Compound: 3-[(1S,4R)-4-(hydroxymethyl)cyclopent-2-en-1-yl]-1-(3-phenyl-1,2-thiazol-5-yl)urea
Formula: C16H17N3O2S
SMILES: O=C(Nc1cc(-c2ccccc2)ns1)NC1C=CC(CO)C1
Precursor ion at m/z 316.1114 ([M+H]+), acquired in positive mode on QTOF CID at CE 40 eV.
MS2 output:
74.0059	57
77.0386	32	C6H5+
79.0542	80	C6H7+
99.9853	22
150.0375	53
160.0217	24	C9H6NS+
177.0486	999	C9H9N2S+
179.0450	58
203.0278	650	C10H7N2OS+
205.0248	42
220.0539	22	C10H10N3OS+
Ion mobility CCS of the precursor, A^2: 176.6
